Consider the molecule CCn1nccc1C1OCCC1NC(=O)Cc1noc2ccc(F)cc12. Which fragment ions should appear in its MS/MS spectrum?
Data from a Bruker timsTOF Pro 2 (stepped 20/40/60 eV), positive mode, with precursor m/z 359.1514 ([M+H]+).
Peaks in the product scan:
INTENSE (over 30%): 263.0836 [C13H12FN2O3+], 359.1526 [C18H20FN4O3+]
MODERATE (5 to 30%): 95.0278, 109.0772, 119.0614, 122.0412 [C7H5FN+], 135.0858, 137.1083, 147.0927, 150.0377, 152.1191, 164.1192, 165.1068, 182.1299, 190.0984, 208.1091, 323.1313 [C18H16FN4O+], 341.1417 [C18H18FN4O2+]
FAINT (up to 5%): 136.0885, 162.0674
CCS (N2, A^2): 184.8
